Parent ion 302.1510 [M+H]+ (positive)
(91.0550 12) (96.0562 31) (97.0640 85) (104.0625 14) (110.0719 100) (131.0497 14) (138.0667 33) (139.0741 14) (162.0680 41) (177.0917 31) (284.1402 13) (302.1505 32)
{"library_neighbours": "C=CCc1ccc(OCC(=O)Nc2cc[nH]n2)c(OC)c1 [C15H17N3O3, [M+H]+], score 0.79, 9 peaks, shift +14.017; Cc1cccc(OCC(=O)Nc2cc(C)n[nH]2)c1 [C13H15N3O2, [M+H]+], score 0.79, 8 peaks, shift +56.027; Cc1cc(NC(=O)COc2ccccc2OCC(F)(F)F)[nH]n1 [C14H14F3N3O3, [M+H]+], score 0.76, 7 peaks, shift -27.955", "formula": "C16H19N3O3", "fragments": "177.0917 C11H13O2+; 139.0741 C8H11O2+; 138.0667 C6H8N3O+; 131.0497 C9H7O+; 110.0719 C5H8N3+; 104.0625 C8H8+; 97.0640 C6H9O+; 96.0562 C4H6N3+", "groups": "amide, methoxy, benzene ring, pyrazole", "smiles": "C=CCc1ccc(OCC(=O)Nc2ccn(C)n2)c(OC)c1", "name": "2-[2-methoxy-4-(prop-2-en-1-yl)phenoxy]-N-(1-methyl-1H-pyrazol-3-yl)acetamide", "instrument": "Bruker timsTOF Pro 2", "collision_energy": "stepped 20/40/60 eV", "ccs": "175.3"}
